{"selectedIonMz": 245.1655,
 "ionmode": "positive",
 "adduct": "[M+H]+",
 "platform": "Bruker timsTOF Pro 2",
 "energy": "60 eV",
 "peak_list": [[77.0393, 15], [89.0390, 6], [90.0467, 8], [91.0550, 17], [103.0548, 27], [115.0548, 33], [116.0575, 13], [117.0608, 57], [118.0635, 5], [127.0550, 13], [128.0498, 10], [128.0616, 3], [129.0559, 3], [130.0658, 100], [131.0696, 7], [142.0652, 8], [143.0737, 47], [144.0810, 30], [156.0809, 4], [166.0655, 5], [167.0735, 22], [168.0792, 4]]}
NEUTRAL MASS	244.1576
PRECURSOR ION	C15H21N2O+
FRAGMENTS	167.0735 C12H9N+; 144.0810 C10H10N+; 143.0737 C10H9N+; 130.0658 C9H8N+; 128.0498 C9H6N+; 127.0550 C10H7+; 115.0548 C9H7+; 77.0393 C6H5+
DIAGNOSTIC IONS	130.0658 = indolylmethyl (quinolinium); 77.0393 = phenyl
FORMULA	C15H20N2O
RDBE	7
GROUPS	amide, benzene ring, indole
SMILES	CC(C)NC(=O)CCCc1c[nH]c2ccccc12
